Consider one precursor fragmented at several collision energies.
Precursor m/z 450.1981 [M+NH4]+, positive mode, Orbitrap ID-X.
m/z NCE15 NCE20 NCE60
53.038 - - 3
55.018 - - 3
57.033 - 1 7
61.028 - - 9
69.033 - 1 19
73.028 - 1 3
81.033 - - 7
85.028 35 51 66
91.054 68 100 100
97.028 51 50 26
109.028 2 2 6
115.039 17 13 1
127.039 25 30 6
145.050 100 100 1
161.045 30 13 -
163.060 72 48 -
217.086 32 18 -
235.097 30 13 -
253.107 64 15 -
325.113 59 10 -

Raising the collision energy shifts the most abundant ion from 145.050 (C6H9O4+) to 91.054 (C7H7+).
Determine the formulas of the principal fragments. 325.113 C12H21O10+; 253.107 C13H17O5+; 235.097 C13H15O4+; 217.086 C13H13O3+; 163.060 C6H11O5+; 161.045 C6H9O5+; 145.050 C6H9O4+; 127.039 C6H7O3+
Write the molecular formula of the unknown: C19H28O11
Proposed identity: Benzyl gentiobioside
Proposed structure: OCC1OC(OCC2OC(OCc3ccccc3)C(O)C(O)C2O)C(O)C(O)C1O
Family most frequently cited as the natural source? Rosaceae
